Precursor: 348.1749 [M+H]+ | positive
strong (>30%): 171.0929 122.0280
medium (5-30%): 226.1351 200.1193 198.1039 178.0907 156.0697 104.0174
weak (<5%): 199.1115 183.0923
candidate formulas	C18H25N3O2S (+2.5 ppm), C17H27ClFNO3 (+3.7 ppm), C13H25F4N3OS (+6.3 ppm), C15H27Cl2N5 (+9.4 ppm); 50 CHNOPSFCl formulas within 10 ppm
formula	C18H25N3O2S
precursor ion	C18H26N3O2S+
fragments	226.1351 C14H16N3+, 200.1193 C12H14N3+, 198.1039 C12H12N3+, 178.0907 C7H16NO2S+, 171.0929 C11H11N2+, 156.0697 C10H8N2+, 122.0280 C3H8NO2S+, 104.0174 C3H6NOS+
smiles	CC(C)(C)S(=O)(=O)CCN1CC=C(c2c[nH]c3ncccc23)CC1
instrument	Bruker timsTOF Pro 2
collision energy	40 eV
ccs	188.5
